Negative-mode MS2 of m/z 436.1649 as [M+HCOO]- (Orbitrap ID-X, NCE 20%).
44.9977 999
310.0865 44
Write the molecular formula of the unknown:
C20H26ClN3O3
PRECURSOR_FORMULA:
C21H27ClN3O5-
Detected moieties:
alcohol, carbamate, pyridine, piperidine, aryl chloride
Assigned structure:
O(C(=O)N1CCC(C(C)(O)c2ccc3cnc(Cl)cc3n2)CC1)C(C)(C)C
